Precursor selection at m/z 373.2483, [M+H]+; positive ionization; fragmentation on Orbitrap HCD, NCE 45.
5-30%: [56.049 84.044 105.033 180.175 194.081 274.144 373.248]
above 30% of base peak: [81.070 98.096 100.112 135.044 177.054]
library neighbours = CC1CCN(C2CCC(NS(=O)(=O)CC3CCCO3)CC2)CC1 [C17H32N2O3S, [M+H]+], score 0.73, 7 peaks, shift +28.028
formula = C22H32N2O3
fragments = 135.044 C8H7O2+, 100.112 C6H14N+, 98.096 C6H12N+
groups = amide; tertiary amine; benzene ring; piperidine
smiles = CC1CCN(C2CCC(NC(=O)CC3COc4ccccc4O3)CC2)CC1
